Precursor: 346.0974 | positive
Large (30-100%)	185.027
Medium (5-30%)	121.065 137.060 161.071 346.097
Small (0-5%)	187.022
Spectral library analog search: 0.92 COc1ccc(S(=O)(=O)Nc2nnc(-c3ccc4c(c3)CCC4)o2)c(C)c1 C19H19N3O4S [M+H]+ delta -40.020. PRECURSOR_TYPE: [M+H]+. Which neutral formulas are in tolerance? C13H9F2N9O (+0.9 ppm), C15H15N5O3S (+1.6 ppm), C12H16FN5O4S (-1.7 ppm), C10H19ClF2N5O2P (-9.2 ppm); 87 CHNOPSFCl formulas within 10 ppm. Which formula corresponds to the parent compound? C15H15N5O3S. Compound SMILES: COc1ccc(S(=O)(=O)Nc2cccnc2-n2cncn2)c(C)c1. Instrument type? Bruker timsTOF Pro 2. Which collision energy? 20 eV. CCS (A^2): 177.1.
